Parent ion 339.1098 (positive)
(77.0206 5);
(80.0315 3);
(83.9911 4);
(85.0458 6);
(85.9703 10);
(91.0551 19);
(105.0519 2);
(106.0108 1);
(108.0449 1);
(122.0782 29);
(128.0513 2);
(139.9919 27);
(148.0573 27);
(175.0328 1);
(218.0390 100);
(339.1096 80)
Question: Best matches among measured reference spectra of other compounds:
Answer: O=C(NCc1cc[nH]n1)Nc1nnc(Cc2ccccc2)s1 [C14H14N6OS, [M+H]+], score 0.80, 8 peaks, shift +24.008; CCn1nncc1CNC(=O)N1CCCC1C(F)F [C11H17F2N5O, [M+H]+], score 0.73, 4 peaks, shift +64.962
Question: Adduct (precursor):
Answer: [M+H]+
Question: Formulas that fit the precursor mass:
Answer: C9H18F4N4O3S (-3.1 ppm), C15H16F2N4OS (+3.7 ppm), C15H11FN8O (-4.3 ppm), C14H18N4O4S (-7.0 ppm); 82 CHNOPSFCl formulas within 10 ppm
Question: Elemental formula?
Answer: C15H16F2N4OS
Question: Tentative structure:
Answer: O=C(Nc1nnc(Cc2ccccc2)s1)N1CCCC1C(F)F
Question: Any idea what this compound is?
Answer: (2S)-N-(5-benzyl-1,3,4-thiadiazol-2-yl)-2-(difluoromethyl)pyrrolidine-1-carboxamide
Question: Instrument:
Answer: Bruker timsTOF Pro 2
Question: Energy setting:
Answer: stepped 20/40/60 eV
Question: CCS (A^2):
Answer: 177.9
